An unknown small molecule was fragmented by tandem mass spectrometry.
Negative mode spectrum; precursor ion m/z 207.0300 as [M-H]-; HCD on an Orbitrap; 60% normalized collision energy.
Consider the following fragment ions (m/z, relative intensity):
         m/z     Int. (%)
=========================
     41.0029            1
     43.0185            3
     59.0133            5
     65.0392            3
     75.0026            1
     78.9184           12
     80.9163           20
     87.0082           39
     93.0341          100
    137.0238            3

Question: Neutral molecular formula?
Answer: C10H8O5
Question: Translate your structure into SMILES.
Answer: C(=O)(O)c1ccccc1OC(=O)C(C)=O
